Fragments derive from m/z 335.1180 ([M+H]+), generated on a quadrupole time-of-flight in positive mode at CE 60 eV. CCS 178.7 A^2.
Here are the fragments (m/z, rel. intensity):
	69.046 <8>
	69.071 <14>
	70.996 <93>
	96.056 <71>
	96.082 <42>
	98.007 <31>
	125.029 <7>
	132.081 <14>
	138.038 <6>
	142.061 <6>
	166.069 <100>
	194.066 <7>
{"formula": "C15H18N4O3S", "name": "2-{3-[2-(2-cyclopentyl-1,3-thiazol-4-yl)acetamido]-1H-pyrazol-1-yl}acetic acid", "smiles": "O=C(O)Cn1ccc(NC(=O)Cc2csc(C3CCCC3)n2)n1"}
